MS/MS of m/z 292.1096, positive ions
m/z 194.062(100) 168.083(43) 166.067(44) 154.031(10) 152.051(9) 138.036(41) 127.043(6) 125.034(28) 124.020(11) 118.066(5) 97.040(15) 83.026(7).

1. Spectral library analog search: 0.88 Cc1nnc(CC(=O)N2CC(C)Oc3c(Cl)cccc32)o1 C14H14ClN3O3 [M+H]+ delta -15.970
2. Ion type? [M+H]+
3. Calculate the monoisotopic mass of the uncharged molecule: 291.1019
4. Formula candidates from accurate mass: C14H14FN3O3 (+1.4 ppm), C9H18ClN7S (-3.3 ppm), C10H18F4NO2P (+4.1 ppm); 37 CHNOPSFCl formulas within 10 ppm
5. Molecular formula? C14H14FN3O3
6. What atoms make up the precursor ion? C14H15FN3O3+
7. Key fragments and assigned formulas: 194.062 C10H9FNO2+, 168.083 C9H11FNO+, 166.067 C9H9FNO+, 138.036 C7H5FNO+, 125.034 C5H5N2O2+
8. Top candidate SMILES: c1ccc(F)c2c1N(C(=O)Cc1nnc(C)o1)CC(C)O2
9. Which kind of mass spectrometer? Bruker timsTOF Pro 2
10. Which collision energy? 40 eV
11. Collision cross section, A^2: 166.9
